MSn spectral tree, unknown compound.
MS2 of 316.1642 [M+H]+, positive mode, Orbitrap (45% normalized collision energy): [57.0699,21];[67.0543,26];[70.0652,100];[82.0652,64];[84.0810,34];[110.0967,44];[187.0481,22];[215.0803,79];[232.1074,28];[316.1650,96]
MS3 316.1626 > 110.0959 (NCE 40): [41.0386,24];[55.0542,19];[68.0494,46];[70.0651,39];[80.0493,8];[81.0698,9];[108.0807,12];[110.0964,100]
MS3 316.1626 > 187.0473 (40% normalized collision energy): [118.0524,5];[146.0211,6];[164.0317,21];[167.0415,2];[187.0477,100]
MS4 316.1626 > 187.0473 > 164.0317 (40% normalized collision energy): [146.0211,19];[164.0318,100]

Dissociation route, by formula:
C15H21F3N3O+ -(C8H9F3N2O)-> C7H12N+
C15H21F3N3O+ -(C7H15NO)-> C8H6F3N2+
Q: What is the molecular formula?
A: C15H20F3N3O
Q: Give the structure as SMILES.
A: FC(F)(F)c1ccnc(NC2CCN(C3CCOCC3)C2)c1
